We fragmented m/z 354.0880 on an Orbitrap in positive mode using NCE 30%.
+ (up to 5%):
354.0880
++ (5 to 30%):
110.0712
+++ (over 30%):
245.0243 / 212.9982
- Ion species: [M+H]+
- Candidate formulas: C15H17Cl2N5O (-0.8 ppm), C13H15F4N3O2S (-3.9 ppm), C11H23ClF2NO3PS (+4.1 ppm), C17H15F3NO2P (+4.2 ppm), C9H20FNO10S (+4.3 ppm); 56 CHNOPSFCl formulas within 5 ppm
- Neutral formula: C15H17Cl2N5O
- SMILES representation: COC1CC(c2nnc3n2CCC3)N(c2ncc(Cl)cc2Cl)C1
